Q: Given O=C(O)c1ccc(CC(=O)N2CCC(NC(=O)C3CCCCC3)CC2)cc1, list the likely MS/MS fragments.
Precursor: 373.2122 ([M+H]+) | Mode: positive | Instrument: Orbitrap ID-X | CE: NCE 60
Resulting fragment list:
55.0540; I=93 | 56.0492; I=12 | 58.0648; I=2 | 83.0852; I=100 | 84.0804; I=61 | 101.1069; I=2 | 107.0488; I=12 | 117.0331; I=4 | 127.0862; I=6 | 129.1018; I=2 | 135.0436; I=35 | 145.0280; I=31 | 171.0438; I=3 | 172.0472; I=3 | 246.1124; I=3
